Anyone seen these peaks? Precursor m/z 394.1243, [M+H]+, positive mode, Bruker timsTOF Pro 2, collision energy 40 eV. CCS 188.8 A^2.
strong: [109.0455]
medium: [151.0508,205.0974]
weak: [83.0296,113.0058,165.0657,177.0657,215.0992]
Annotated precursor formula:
C18H21FN3O4S+
Which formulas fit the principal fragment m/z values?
205.0974 C11H13N2O2+; 177.0657 C9H9N2O2+; 109.0455 C7H6F+
Product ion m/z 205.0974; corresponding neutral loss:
C7H8FNO2S
List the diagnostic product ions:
109.0455 = fluorobenzyl
Based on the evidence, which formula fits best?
C18H20FN3O4S
Rings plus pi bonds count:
10
functional_groups:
carboxylic acid, aniline nitrogen, sulfonamide, benzene ring, pyridine, piperidine, aryl fluoride
Enter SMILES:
O=C(O)c1ccc(N2CCC(NS(=O)(=O)Cc3ccc(F)cc3)CC2)nc1
Record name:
6-{4-[(4-fluorophenyl)methanesulfonamido]piperidin-1-yl}pyridine-3-carboxylic acid
